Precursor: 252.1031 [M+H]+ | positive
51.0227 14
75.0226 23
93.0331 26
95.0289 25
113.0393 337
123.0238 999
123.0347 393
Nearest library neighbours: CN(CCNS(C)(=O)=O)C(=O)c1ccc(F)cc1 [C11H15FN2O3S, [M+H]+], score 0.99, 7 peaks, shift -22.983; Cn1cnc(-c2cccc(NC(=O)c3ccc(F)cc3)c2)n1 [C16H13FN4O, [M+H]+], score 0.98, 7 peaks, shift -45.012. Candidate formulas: C13H14FNO3 (+0.2 ppm), C10H19Cl2N3 (+0.9 ppm), C6H14FN7OS (-2.5 ppm), C7H15FN5O2P (+4.3 ppm), C10H15F2NO4 (-4.3 ppm); 9 CHNOPSFCl formulas within 5 ppm. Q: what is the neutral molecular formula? C13H14FNO3. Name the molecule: 1-(4-fluorobenzoyl)piperidine-4-carboxylic acid. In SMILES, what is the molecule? O=C(O)C1CCN(C(=O)c2ccc(F)cc2)CC1. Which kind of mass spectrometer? Orbitrap ID-X. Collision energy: NCE 60%.
